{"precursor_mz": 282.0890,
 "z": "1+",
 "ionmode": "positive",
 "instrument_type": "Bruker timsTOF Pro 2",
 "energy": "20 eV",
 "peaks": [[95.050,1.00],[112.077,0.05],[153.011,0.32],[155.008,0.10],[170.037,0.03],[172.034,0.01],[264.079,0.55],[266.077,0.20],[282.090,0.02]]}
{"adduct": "[M+H]+", "formula": "C14H16ClNO3", "precursor_ion": "C14H17ClNO3+", "fragments": "264.079 C14H15ClNO2+; 153.011 C8H6ClO+; 95.050 C6H7O+", "neutral_losses": "H2O (water) to 264.079", "smiles": "Cc1cc(Cl)cc(C(=O)NC2CCCC2C(=O)O)c1"}
